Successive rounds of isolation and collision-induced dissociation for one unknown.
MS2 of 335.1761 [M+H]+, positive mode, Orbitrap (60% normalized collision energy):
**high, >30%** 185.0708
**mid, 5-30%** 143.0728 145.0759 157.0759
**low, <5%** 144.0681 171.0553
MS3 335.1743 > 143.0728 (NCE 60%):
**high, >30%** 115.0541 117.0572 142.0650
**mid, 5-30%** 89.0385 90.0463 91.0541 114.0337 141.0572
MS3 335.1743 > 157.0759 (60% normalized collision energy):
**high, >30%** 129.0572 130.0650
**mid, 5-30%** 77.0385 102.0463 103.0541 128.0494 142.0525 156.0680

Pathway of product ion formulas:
C21H23N2O2+ -(C11H14NO2)-> C10H9N+
C21H23N2O2+ -(C11H14O2)-> C10H9N2+
Question: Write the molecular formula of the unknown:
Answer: C21H22N2O2
Question: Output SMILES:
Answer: CC(C)(C)c1ccc(OCC(=O)Nc2cccc3ncccc23)cc1
